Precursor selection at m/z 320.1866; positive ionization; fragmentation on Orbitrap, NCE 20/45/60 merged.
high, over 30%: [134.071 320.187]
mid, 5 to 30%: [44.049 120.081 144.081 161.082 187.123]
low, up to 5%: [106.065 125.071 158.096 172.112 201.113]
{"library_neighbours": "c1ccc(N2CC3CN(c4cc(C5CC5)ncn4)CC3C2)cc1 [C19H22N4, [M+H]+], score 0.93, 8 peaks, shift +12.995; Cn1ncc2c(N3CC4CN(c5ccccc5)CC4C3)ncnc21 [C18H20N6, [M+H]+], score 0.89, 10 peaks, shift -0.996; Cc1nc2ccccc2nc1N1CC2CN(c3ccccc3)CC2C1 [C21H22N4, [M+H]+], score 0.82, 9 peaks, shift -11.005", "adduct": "[M+H]+", "candidate_formulas": "C15H26FNO5 (-0.6 ppm), C11H22F5N5 (-0.7 ppm), C19H21N5 (-1.2 ppm), C16H22FN5O (-4.7 ppm); 9 CHNOPSFCl formulas within 5 ppm", "formula": "C19H21N5", "fragments": "187.123 C12H15N2+, 134.071 C7H8N3+, 44.049 C2H6N+", "rdbe": "12", "groups": "benzene ring, pyridine, piperazine, pyrimidine", "smiles": "Cc1cc(N2CCN(c3nccc4ccccc34)CC2)nc(C)n1", "name": "1-[4-(2,6-Dimethylpyrimidin-4-yl)piperazin-1-yl]isoquinoline"}
